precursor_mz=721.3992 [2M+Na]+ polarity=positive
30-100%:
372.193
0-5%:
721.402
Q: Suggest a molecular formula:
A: C23H27NO2
Q: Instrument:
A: Bruker timsTOF Pro 2
Q: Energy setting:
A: 20 eV
Q: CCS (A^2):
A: 258.5
